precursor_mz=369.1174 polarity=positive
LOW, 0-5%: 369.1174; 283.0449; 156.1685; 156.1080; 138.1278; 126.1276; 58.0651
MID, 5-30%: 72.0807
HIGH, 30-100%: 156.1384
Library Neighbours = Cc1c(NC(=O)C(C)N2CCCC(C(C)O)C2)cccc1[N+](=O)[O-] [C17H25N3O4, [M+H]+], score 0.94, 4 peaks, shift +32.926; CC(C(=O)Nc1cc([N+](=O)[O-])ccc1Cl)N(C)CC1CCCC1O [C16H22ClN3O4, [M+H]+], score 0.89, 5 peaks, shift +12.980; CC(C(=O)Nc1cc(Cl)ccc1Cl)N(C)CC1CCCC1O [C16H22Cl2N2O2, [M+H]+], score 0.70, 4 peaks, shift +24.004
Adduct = [M+H]+
Formula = C17H25BrN2O2
Fragments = 156.1384 C9H18NO+; 72.0807 C4H10N+
Rdbe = 6
Smiles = C(C)(O)C1CCCN(C(C)C(=O)Nc2ccc(Br)c(C)c2)C1
Instrument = Orbitrap ID-X
Collision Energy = NCE 30
